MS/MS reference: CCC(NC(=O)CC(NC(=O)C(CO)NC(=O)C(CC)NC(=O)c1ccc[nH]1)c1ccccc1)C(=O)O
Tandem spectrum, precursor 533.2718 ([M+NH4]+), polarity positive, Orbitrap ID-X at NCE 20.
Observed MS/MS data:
Large (>30%): m/z 338.1713
Medium (5-30%): m/z 179.0818 235.1081 251.1392 413.1823
Small (<5%): m/z 106.0653 234.1129 265.1299 266.1140 320.1614 395.1717 498.2346 516.2440
